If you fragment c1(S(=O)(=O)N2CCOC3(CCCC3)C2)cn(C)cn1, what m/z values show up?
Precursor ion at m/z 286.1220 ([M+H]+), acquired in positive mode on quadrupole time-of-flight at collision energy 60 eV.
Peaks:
Dominant [30-100%]: 77.0388 [C6H5+],79.0545 [C6H7+],81.0452 [C4H5N2+],81.0702 [C6H9+],110.0970 [C7H12N+],145.0076 [C4H5N2O2S+]
Intermediate [5-30%]: 101.0185 [C3H5N2S+]
Minor [0-5%]: 66.0467 [C5H6+],74.0063 [C2H4NS+],82.0651 [C5H8N+],83.0623 [C4H7N2+],97.0411,108.0815 [C7H10N+]
CCS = 165.7
